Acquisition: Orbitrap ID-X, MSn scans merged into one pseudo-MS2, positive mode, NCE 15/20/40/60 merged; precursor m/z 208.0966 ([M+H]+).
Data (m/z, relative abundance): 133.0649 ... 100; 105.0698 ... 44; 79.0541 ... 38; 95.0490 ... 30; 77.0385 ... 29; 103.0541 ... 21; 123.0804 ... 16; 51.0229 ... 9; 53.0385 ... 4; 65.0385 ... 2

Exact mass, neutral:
207.0895
Looking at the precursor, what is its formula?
C11H14NO3+
Give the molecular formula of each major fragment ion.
133.0649 C9H9O+, 105.0698 C8H9+, 103.0541 C8H7+, 77.0385 C6H5+
Substructure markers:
77.0385 = phenyl
What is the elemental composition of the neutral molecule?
C11H13NO3
Compute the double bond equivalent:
6
Identify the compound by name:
3,4-Dimethylhippuric acid
What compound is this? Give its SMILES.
c1(C)cc(C(=O)NCC(=O)O)ccc1C
